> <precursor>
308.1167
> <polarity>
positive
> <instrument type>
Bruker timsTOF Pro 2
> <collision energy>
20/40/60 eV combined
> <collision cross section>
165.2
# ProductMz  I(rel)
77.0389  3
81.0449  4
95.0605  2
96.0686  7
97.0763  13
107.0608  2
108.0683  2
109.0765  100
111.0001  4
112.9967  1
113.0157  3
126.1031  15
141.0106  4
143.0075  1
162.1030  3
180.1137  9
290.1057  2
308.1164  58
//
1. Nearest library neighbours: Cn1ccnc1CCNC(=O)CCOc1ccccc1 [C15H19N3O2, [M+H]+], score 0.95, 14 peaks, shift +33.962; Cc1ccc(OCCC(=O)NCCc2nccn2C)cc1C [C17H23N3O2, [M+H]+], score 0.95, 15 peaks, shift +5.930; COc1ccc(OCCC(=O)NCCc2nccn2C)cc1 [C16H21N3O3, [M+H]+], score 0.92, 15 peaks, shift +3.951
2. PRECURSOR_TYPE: [M+H]+
3. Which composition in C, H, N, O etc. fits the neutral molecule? C15H18ClN3O2
4. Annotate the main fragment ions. 180.1137 C9H14N3O+, 141.0106 C7H6ClO+, 126.1031 C6H12N3+, 111.0001 C6H4Cl+, 109.0765 C6H9N2+, 97.0763 C5H9N2+, 96.0686 C5H8N2+, 81.0449 C4H5N2+
5. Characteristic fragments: 77.0389 = phenyl
6. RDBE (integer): 8
7. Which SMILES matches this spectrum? Cn1ccnc1CCNC(=O)CCOc1ccccc1Cl
8. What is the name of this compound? 3-(2-chlorophenoxy)-N-[2-(1-methyl-1H-imidazol-2-yl)ethyl]propanamide
